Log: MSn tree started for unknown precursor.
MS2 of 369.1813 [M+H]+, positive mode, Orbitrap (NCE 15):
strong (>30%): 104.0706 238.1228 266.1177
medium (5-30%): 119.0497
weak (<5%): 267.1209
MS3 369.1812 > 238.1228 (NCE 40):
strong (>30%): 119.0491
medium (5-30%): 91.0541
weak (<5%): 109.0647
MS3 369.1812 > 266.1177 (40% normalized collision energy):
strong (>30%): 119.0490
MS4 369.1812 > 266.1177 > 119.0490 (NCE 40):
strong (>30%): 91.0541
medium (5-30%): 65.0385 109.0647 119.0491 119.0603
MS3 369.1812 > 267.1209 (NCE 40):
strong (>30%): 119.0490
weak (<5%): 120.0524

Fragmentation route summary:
C21H25N2O4+ -(C5H9NO3)-> C16H16NO+
C21H25N2O4+ -(C4H9NO2)-> C17H16NO2+ -(C9H9NO)-> C8H7O+
{"formula": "C21H24N2O4", "class": "Organic acids and derivatives > Peptidomimetics > Hybrid peptides", "smiles": "COC(=O)CCNC(=O)C(Cc1ccccc1)NC(=O)c1ccc(C)cc1"}
